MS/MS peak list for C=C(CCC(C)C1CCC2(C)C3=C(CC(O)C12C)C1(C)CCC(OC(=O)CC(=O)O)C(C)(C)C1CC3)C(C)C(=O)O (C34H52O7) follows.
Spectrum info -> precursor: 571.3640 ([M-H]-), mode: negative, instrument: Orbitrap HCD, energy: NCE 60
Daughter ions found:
59.013 100 C2H3O2-
261.221 49
57.034 49 C3H5O-
259.206 32 C18H27O-
